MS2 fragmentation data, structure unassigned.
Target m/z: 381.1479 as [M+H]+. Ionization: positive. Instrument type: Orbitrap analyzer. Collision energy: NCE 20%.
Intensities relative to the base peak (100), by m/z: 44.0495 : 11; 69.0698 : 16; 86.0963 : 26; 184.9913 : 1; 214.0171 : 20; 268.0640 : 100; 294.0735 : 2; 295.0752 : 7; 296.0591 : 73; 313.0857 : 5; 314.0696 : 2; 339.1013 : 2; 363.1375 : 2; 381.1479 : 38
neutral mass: 380.1406
precursor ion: C18H25N2O5S+
fragments: 296.0591 C13H14NO5S+, 268.0640 C12H14NO4S+, 86.0963 C5H12N+
formula: C18H24N2O5S
groups: carboxylic acid, amide, sulfonamide, benzene ring, piperidine
smiles: C=CCC(C)NC(=O)C1CCN(S(=O)(=O)c2ccc(C(=O)O)cc2)CC1
